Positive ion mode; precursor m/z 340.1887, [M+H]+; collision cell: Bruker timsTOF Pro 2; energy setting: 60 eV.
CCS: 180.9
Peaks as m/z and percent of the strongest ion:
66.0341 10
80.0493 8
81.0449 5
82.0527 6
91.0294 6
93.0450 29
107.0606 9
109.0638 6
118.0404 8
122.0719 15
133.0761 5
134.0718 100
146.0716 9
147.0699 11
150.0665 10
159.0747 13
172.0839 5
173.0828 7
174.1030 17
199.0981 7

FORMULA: C17H21N7O
SMILES: COC1CC(CNc2nc(C)cc(C#N)n2)N(c2cc(C)ncn2)C1
